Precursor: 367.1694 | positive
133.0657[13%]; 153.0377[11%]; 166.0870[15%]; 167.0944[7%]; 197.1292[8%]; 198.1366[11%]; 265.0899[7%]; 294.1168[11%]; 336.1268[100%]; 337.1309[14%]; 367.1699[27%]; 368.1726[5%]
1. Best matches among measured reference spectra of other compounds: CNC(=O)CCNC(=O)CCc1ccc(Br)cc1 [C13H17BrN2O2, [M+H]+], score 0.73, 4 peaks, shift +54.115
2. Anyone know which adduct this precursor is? [M+H]+
3. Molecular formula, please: C18H26N2O4S
4. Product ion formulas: 336.1268 C17H22NO4S+; 294.1168 C15H20NO3S+; 198.1366 C10H18N2O2+; 166.0870 C9H12NO2+; 153.0377 C8H9OS+
5. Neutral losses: CH5N (methylamine) to 336.1268
6. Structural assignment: CNC(=O)CCNC(=O)C1(S(=O)(=O)c2cc(C)ccc2C)CCCC1
7. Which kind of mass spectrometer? Bruker timsTOF Pro 2
8. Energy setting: 20 eV
9. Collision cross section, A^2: 186.9
